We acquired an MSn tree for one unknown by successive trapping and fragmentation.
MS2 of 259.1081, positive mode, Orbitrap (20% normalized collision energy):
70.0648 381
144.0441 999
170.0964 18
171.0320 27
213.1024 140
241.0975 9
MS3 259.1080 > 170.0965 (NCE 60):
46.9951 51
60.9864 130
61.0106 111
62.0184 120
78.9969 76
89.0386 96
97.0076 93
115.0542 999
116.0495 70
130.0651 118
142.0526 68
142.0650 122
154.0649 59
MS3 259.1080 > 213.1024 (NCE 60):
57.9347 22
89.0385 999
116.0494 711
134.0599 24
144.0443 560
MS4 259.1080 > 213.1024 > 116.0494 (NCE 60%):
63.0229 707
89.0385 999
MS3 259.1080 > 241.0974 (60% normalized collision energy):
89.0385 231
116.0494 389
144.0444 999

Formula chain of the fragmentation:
C14H15N2O3+ -(CH2O2)-> C13H13N2O+ -(C5H7NO)-> C8H6N+
C14H15N2O3+ -(H2O)-> C14H13N2O2+
ADDUCT: [M+H]+
FORMULA: C14H14N2O3
SMILES: O=C(NC1(C(=O)O)CCC1)c1cc2ccccc2[nH]1
